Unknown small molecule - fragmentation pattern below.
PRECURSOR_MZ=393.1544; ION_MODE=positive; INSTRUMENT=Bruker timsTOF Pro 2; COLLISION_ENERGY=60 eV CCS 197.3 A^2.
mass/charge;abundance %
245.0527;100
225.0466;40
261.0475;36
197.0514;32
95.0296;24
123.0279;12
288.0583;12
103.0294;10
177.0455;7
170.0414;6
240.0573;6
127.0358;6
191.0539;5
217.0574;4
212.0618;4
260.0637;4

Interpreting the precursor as [M+H]+ gives M = 393.1544 - 1.0073, i.e. 392.1471 Da.
Accurate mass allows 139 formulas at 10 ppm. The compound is C19H19F3N4O2 (+2.8 ppm, 11 rings plus double bonds).
Product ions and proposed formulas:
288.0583 C14H8F2N3O2+, loss of C5H12FN
127.0358 C7H5F2+, loss of C12H15FN4O2
The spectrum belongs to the C19H19F3N4O2 compound CC(C)CC(N)c1nc(-c2ccc(Oc3ccccc3C(F)(F)F)nc2)no1.
This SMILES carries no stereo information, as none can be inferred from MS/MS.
